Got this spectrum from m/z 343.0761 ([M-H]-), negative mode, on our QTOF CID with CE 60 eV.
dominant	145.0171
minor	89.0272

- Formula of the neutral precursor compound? C17H16N2O4S
- Fragment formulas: 145.0171 C8H3NO2-
- Total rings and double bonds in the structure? 11
- Putative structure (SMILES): Cc1ccc(C)c(N(C)S(=O)(=O)c2ccc3c(c2)C(=O)NC3=O)c1
